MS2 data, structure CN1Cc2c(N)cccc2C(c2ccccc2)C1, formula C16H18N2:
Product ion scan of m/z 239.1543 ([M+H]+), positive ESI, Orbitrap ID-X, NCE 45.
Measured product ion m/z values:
**large [30-100%]** 44.0493 [C2H6N+], 91.0538 [C7H7+], 118.0648 [C8H8N+], 181.0887 [C13H11N+], 196.1121 [C14H14N+]
**medium [5-30%]** 106.0647 [C7H8N+], 115.0539 [C9H7+], 117.0570 [C8H7N+], 120.0804 [C8H10N+], 130.0648 [C9H8N+], 132.0805 [C9H10N+], 179.0856 [C14H11+], 208.1123 [C15H14N+], 210.1279 [C15H16N+], 239.1545 [C16H19N2+]
**small [0-5%]** 147.0910, 178.0778 [C14H10+], 193.0888 [C14H11N+], 194.0965 [C14H12N+]
